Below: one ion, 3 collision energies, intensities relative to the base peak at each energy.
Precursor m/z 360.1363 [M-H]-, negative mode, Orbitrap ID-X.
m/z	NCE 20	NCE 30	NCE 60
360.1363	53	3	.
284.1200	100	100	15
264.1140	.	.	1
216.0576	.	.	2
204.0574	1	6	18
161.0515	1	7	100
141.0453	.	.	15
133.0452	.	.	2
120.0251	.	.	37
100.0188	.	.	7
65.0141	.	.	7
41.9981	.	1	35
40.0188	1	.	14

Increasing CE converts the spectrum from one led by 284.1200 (C16H15FN3O-) to one led by 161.0515 (C9H6FN2-).
fragments: 284.1200 C16H15FN3O-; 204.0574 C10H7FN3O-; 161.0515 C9H6FN2-; 141.0453 C9H5N2-; 41.9981 CNO-; 40.0188 C2H2N-
formula: C18H20FN3O4
smiles: O(C)CC1(C(=O)O)CCN(C(=O)c2cc(-c3ccc(F)cc3)n[nH]2)CC1
